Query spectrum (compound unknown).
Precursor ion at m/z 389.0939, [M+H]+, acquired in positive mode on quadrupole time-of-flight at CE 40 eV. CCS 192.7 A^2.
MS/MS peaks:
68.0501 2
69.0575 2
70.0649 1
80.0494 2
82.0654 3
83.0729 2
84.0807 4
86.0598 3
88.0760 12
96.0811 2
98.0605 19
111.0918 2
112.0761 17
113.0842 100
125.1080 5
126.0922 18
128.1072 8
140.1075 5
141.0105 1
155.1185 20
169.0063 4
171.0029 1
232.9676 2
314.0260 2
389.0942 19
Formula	C16H21ClN2O5S
Groups	carboxylic acid, tertiary amine, sulfonamide, benzene ring, piperidine, morpholine, aryl chloride
Smiles	Cc1c(C(=O)O)cc(Cl)cc1S(=O)(=O)N1CCC2OCCN(C)C2C1
